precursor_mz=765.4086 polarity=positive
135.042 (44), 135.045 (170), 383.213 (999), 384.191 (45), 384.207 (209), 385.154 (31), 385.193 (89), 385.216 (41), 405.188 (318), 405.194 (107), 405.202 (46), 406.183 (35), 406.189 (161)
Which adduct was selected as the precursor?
[2M+H]+
Neutral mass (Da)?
382.2005
Assigned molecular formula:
C21H26N4O3
Best-matching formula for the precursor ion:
C42H53N8O6+
Which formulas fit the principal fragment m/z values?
135.045 C8H7O2+
Any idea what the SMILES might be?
COc1ccccc1C(=O)N1CCCC(N(Cc2cncnc2)C(C)=O)CC1
Instrument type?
Bruker timsTOF Pro 2
CE:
40 eV
CCS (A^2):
274.9
